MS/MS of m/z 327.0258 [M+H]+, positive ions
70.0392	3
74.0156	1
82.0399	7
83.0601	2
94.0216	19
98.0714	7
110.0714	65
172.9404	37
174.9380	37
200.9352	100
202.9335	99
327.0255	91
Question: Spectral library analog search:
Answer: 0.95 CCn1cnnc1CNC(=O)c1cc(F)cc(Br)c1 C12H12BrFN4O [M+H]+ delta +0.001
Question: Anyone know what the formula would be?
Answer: C12H12BrFN4O
Question: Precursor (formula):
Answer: C12H13BrFN4O+
Question: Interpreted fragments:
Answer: 200.9352 C7H3BrFO+; 172.9404 C6H3BrF+; 110.0714 C5H8N3+; 98.0714 C4H8N3+; 94.0216 C6H3F+
Question: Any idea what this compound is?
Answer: 5-bromo-N-[(4-ethyl-4H-1,2,4-triazol-3-yl)methyl]-2-fluorobenzamide
Question: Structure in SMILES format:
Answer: CCn1cnnc1CNC(=O)c1cc(Br)ccc1F
Question: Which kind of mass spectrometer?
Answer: Bruker timsTOF Pro 2
Question: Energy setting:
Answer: stepped 20/40/60 eV
Question: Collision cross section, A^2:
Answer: 165.8
